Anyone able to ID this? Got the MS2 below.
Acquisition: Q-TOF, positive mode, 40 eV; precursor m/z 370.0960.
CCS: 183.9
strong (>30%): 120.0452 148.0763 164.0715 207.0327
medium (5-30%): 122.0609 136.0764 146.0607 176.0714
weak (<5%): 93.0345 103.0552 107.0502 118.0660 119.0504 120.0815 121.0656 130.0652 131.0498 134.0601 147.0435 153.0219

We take [M+H]+, so the intact neutral weighs 370.0960 - 1.0073 = 369.0887 Da.
formula_candidates=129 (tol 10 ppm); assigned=C19H16ClN3O3; error=+1.9 ppm; rdbe=13
Reading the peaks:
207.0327 C10H8ClN2O+, loss of C9H9NO2
164.0715 C9H10NO2+, loss of C10H7ClN2O
148.0763 C9H10NO+, loss of C10H7ClN2O2
136.0764 C8H10NO+, loss of C11H7ClN2O2
120.0452 C7H6NO+, loss of C12H11ClN2O2
Explained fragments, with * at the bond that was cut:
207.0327 *CCc1nc(-c2cccc(Cl)c2)no1
164.0715 *N1C(=O)C(C)Oc2ccccc21
The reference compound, CC1Oc2ccccc2N(CCc2nc(-c3cccc(Cl)c3)no2)C1=O, has the formula C19H16ClN3O3.
